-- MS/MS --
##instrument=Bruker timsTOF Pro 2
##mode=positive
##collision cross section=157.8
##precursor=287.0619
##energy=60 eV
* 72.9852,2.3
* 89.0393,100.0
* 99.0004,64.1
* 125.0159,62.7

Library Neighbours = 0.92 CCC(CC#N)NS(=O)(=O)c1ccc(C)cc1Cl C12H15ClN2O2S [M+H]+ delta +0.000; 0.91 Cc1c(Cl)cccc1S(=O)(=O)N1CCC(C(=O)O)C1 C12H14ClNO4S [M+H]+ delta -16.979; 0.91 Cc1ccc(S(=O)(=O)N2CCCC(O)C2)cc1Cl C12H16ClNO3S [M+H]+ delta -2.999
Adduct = [M+H]+
Formula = C12H15ClN2O2S
Fragments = 125.0159 C7H6Cl+; 99.0004 C3H3N2S+; 89.0393 C7H5+
Rdbe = 6
Smiles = CCC(CC#N)NS(=O)(=O)c1cc(C)ccc1Cl
Name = 2-chloro-N-(1-cyanobutan-2-yl)-5-methylbenzene-1-sulfonamide
